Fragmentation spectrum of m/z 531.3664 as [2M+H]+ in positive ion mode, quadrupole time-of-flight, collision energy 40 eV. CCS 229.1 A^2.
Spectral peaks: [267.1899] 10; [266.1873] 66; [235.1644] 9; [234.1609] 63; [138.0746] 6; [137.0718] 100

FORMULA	C14H23N3O2
SMILES	CCc1nn(C)cc1C(=O)N1CCC(C)(OC)CC1
